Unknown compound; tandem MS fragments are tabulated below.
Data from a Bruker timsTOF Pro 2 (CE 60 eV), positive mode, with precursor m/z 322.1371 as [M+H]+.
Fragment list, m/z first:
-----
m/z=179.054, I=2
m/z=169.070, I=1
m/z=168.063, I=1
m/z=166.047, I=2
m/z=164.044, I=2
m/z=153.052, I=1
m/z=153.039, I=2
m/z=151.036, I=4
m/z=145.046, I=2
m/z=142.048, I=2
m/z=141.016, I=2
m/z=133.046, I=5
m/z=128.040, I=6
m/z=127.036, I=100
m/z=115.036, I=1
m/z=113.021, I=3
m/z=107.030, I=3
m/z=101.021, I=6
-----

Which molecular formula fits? C16H17F2N3O2. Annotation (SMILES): Fc1ccc(C2OCCC2NCc2noc(C3CC3)n2)cc1F. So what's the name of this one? N-[(5-cyclopropyl-1,2,4-oxadiazol-3-yl)methyl]-2-(3,4-difluorophenyl)oxolan-3-amine.
